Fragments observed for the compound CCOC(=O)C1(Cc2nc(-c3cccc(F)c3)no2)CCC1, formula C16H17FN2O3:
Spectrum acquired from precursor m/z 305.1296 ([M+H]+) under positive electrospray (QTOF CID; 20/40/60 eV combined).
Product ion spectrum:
71.049:74 95.029:440 95.049:210 135.037:67 137.051:72 161.051:218 163.031:999 188.087:114 189.083:228 203.098:95 231.093:220 259.088:264
CCS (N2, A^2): 168.6
